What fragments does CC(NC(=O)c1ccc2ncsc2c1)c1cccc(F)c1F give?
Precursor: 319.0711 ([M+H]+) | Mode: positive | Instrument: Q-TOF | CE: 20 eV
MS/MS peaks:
[(136.0220 12) [C7H6NS+]; (141.0517 61) [C8H7F2+]; (162.0010 5) [C8H4NOS+]; (179.0281 100) [C8H7N2OS+]; (181.0237 5); (319.0714 85) [C16H13F2N2OS+]]
CCS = 172.0
